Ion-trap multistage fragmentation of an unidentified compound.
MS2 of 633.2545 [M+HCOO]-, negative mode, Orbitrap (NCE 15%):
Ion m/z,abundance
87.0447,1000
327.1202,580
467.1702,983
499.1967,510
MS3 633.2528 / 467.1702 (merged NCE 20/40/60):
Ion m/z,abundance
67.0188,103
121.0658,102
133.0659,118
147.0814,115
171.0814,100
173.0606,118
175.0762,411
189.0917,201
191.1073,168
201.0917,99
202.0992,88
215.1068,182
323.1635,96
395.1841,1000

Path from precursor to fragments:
C32H41O13-, minus C6H14O5 gives C26H27O8-
{"formula": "C31H40O11", "smiles": "COC(=O)C(O)C1C(C)(C)C(OC(=O)C(C)C)C2(O)C(=O)C1(C)C1CCC3(C)C(c4ccoc4)OC(=O)CC3C13OC23"}
